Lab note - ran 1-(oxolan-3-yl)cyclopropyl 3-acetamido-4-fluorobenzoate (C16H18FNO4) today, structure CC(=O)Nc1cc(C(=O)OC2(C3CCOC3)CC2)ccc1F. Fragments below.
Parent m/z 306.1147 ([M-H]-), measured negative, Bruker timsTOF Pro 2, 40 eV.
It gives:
# Low [<5%]
130.029	178.030	97.065	151.043
# Mid [5-30%]
132.044	286.109	176.033	175.027
# High [>30%]
131.037
